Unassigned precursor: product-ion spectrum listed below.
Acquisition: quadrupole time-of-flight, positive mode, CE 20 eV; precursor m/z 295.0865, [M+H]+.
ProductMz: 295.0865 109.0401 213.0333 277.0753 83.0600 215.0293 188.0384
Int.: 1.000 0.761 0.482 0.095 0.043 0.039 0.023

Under [M+H]+, neutral M equals 295.0865 - 1.0073 = 294.0792 Da.
formula_candidates=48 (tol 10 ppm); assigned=C12H14N4O3S; error=+1.9 ppm; rdbe=8
Top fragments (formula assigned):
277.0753 C12H13N4O2S+, loss of water (H2O)
213.0333 C8H9N2O3S+, loss of C4H6N2
109.0401 C5H5N2O+, loss of C7H10N2O2S
83.0600 C4H7N2+, loss of C8H8N2O3S
Portions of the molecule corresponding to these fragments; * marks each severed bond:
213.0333 *C(=O)Nc1nc(CC)c(C(=O)OC)s1
109.0401 *C(=O)c1ccnn1C
83.0600 *c1ccnn1C
Assigned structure n1c(NC(=O)c2ccnn2C)sc(C(=O)OC)c1CC; molecular formula C12H14N4O3S.
